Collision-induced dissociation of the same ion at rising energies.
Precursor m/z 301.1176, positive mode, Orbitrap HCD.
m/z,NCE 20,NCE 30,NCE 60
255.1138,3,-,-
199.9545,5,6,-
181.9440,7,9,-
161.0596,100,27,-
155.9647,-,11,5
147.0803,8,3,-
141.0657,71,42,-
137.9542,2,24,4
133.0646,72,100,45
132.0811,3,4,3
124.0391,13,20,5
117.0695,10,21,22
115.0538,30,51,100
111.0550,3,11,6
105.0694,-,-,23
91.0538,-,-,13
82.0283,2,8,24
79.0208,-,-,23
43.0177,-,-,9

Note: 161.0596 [C10H9O2+] is the top peak at low CE, replaced by 115.0538 [C9H7+] once the energy is high.
{"adduct": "[M+H]+", "fragments": "161.0596 C10H9O2+; 141.0657 C6H9N2O2+; 133.0646 C9H9O+; 124.0391 C6H6NO2+; 117.0695 C9H9+; 115.0538 C9H7+; 111.0550 C5H7N2O+; 105.0694 C8H9+", "formula": "C16H16N2O4", "smiles": "c1(C)noc(C)c1C(=O)NC1(C(=O)O)CCc2ccccc21"}
